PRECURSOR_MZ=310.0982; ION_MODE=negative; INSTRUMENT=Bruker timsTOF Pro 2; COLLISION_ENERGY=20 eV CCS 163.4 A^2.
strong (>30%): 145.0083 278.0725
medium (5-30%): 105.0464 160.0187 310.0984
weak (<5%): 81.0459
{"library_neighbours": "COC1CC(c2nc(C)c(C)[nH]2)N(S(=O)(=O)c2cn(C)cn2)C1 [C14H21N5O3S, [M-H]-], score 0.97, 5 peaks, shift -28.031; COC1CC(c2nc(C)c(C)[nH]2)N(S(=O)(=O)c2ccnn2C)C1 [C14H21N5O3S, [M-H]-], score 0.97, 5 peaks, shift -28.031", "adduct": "[M-H]-", "candidate_formulas": "C12H17N5O3S (+0.9 ppm), C9H15F2N5O5 (+4.3 ppm), C11H19ClF5NO (-6.6 ppm), C12H17F4N3S (-7.9 ppm), C12H22FNO3S2 (+9.5 ppm); 42 CHNOPSFCl formulas within 10 ppm", "formula": "C12H17N5O3S", "fragments": "278.0725 C11H12N5O2S-; 160.0187 C4H6N3O2S-; 145.0083 C4H5N2O2S-; 105.0464 C6H5N2-; 81.0459 C4H5N2-", "smiles": "COC1CC(c2ncc[nH]2)N(S(=O)(=O)c2cn(C)cn2)C1"}
